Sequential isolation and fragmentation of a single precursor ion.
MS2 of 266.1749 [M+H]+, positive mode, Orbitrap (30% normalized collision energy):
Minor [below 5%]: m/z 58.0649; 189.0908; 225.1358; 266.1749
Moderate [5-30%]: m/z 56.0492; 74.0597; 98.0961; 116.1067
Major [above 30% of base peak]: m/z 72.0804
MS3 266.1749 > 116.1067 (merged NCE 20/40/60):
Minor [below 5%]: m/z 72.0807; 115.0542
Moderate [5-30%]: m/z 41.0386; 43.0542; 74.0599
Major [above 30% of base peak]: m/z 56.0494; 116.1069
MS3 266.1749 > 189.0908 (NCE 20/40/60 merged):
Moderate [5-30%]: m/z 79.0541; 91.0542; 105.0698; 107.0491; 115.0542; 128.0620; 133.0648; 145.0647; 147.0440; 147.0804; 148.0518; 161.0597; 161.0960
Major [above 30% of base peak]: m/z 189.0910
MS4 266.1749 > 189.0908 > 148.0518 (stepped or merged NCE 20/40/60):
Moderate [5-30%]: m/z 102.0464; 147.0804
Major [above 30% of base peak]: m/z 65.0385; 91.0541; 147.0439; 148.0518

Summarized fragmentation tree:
C15H24NO3+ -(C9H10O2)-> C6H14NO+
C15H24NO3+ -(C3H11NO)-> C12H13O2+ -(C3H5)-> C9H8O2+
{"formula": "C15H23NO3", "class": "Benzenoids / Phenol ethers", "smiles": "C=CCOc1ccccc1OCC(O)CNC(C)C", "name": "oxprenolol"}
